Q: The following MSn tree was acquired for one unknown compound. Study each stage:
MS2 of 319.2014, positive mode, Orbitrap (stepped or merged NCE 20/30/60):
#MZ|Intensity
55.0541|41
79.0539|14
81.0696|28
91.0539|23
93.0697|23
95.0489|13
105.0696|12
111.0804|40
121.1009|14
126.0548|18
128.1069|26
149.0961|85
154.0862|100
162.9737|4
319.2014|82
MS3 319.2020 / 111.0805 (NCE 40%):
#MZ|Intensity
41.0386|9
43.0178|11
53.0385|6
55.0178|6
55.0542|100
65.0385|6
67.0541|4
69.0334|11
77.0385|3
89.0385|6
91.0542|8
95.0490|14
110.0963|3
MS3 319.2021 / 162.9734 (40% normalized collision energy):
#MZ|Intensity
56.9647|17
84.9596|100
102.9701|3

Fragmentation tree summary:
C18H27N2O3+, minus C11H16N2O2 gives C7H11O+
adduct	[M+H]+
formula	C18H26N2O3
smiles	Cc1cc(CCNC(=O)N2CCC3(CCOC3)C2)cc(C)c1O
